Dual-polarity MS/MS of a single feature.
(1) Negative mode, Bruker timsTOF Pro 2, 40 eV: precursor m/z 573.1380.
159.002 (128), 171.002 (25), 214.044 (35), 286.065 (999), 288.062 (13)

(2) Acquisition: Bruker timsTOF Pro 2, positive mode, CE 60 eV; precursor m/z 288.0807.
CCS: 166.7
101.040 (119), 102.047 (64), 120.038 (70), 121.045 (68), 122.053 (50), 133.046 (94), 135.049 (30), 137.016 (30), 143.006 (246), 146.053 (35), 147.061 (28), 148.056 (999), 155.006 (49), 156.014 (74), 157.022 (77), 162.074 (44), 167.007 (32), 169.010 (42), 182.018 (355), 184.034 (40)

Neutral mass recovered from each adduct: 287.0726 from 573.1380 as [2M-H]-, 287.0734 from 288.0807 as [M+H]+.
Assigned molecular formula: C13H15ClFNO3
Major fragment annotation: from the [M+H]+ precursor, 182.018 C9H6ClFN+, 157.022 C8H7ClF+, 148.056 C9H7FN+, 143.006 C7H5ClF+, 133.046 C9H6F+
Resolved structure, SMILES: O=C(O)CCN1CCOC(c2ccc(F)c(Cl)c2)C1
